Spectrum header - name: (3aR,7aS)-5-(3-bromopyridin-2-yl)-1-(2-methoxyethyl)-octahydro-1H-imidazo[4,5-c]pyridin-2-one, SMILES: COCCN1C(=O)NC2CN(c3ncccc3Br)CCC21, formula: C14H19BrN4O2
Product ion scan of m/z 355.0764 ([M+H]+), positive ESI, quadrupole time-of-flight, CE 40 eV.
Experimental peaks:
108.0817 6 C7H10N+
139.0875 18 C7H11N2O+
151.0873 29 C8H11N2O+
157.0765 5 C10H9N2+
159.0921 9 C10H11N2+
182.9560 6 C6H4BrN2+
184.9715 23 C6H6BrN2+
210.9871 13 C8H8BrN2+
237.0026 100 C10H10BrN2+
280.0087 7 C11H11BrN3O+
323.0511 38 C13H16BrN4O+
